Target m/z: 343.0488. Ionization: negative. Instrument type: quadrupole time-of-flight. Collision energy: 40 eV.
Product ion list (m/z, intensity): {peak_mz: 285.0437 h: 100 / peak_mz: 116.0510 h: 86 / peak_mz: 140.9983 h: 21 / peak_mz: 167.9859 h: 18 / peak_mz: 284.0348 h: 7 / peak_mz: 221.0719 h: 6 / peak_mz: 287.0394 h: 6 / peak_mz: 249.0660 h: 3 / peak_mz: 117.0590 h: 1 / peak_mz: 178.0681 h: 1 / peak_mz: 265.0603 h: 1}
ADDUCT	[M-H]-
NEUTRAL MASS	344.0564
CANDIDATE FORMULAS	C17H13ClN2O4 (-0.9 ppm), C16H5FN8O (-2.8 ppm), C16H16ClF2O2P (+4.7 ppm), C12H13FN4O5S (-8.7 ppm); 123 CHNOPSFCl formulas within 10 ppm
FORMULA	C17H13ClN2O4
FRAGMENTS	285.0437 C15H10ClN2O2-, 284.0348 C15H9ClN2O2-, 221.0719 C14H9N2O-, 167.9859 C7H3ClNO2-, 116.0510 C8H6N-
SMILES	O(CC(=O)O)c1ccc(NC(=O)c2ccc(CC#N)cc2)cc1Cl
